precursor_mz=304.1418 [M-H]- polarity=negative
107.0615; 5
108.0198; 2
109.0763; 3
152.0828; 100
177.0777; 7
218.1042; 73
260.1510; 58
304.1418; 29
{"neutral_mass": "305.1488", "candidate_formulas": "C14H19N5O3 (+0.9 ppm), C9H22F3N5OS (-2.1 ppm), C10H23F3N3O2P (+3.5 ppm), C8H21F2N5O5 (-6.6 ppm), C14H19F4N3 (-8.0 ppm); 18 CHNOPSFCl formulas within 10 ppm", "formula": "C14H19N5O3", "neutral_losses": "CO2 (carbon dioxide) to 260.1510", "groups": "carboxylic acid; amide; pyrazole", "smiles": "CCCc1cc(C(=O)Nc2ccn(C(C)(C)C(=O)O)n2)[nH]n1", "name": "2-methyl-2-[3-(3-propyl-1H-pyrazole-5-amido)-1H-pyrazol-1-yl]propanoic acid", "instrument": "Bruker timsTOF Pro 2", "collision_energy": "20 eV", "ccs": "178.1"}
